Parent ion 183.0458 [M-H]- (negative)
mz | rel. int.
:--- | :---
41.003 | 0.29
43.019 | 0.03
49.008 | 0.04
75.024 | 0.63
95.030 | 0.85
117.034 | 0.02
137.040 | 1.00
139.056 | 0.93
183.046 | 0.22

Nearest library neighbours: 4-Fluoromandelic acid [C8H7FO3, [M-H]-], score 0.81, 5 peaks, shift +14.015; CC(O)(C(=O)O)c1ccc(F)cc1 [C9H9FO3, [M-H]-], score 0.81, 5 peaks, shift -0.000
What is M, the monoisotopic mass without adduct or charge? 184.0536
Formula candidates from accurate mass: C7H11F3S (-1.5 ppm), C6H14Cl2N2 (-1.8 ppm), C4H10ClFN4O (+2.0 ppm), C9H9FO3 (-2.7 ppm), C12H8O2 (+3.5 ppm); 6 CHNOPSFCl formulas within 5 ppm
Which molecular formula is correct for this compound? C9H9FO3
Calculated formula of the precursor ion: C9H8FO3-
Major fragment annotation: 139.056 C8H8FO-; 137.040 C8H6FO-; 95.030 C6H4F-; 75.024 C6H3-; 41.003 C2HO-
Any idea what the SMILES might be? CC(O)(C(=O)O)c1cccc(F)c1
Which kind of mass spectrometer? Orbitrap ID-X, MSn scans merged into one pseudo-MS2
Which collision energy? merged NCE 15/20/40/60
